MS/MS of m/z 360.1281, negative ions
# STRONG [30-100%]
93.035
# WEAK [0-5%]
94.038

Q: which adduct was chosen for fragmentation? [M-H]-
Top-ranked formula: C19H23NO4S
Precursor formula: C19H22NO4S-
Annotate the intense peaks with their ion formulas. 93.035 C6H5O-
functional_groups: carboxylic acid, tertiary amine, benzene ring, morpholine, thiophene
Q: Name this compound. 3-{[2,2-dimethyl-6-(phenoxymethyl)morpholin-4-yl]methyl}thiophene-2-carboxylic acid
Resolved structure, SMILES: CC1(C)CN(Cc2ccsc2C(=O)O)CC(COc2ccccc2)O1
MS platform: Bruker timsTOF Pro 2
Which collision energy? 40 eV
CCS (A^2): 193.2
